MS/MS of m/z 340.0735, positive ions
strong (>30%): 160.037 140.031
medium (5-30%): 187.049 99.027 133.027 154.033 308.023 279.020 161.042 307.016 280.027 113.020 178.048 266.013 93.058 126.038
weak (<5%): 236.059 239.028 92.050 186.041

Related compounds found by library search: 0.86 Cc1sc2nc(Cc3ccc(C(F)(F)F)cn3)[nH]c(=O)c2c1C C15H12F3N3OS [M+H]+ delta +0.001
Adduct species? [M+H]+
Molecular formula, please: C15H12F3N3OS
Proposed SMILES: C(c1ccc(C(F)(F)F)cn1)c1nc2sc(CC)cc2c(=O)[nH]1
MS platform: Bruker timsTOF Pro 2
CE: 60 eV
CCS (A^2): 174.0
